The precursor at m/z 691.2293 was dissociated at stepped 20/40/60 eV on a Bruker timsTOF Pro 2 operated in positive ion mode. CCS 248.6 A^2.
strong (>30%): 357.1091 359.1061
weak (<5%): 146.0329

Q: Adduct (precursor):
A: [2M+Na]+
Q: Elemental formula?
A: C16H19ClN4O2
Q: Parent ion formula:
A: C32H38Cl2N8NaO4+
Q: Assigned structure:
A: CC(C)N(Cc1cccc(Cl)c1)C(=O)C(=O)Nc1ccn(C)n1
